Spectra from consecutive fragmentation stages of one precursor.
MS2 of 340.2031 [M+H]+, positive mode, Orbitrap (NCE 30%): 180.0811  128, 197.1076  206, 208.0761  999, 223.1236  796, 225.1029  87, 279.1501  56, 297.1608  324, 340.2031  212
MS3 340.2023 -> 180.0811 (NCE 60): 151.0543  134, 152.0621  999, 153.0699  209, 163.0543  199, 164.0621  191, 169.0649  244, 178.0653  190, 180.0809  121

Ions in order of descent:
C20H26N3O2+ -(C7H16N2O2)-> C13H10N+
Which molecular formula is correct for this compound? C20H25N3O2. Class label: Ergoline and derivatives / Lysergic acids and derivatives. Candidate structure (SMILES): CCC(CO)NC(=O)C1C=C2c3cccc4[nH]cc(c34)CC2N(C)C1. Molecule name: methylergonovine.
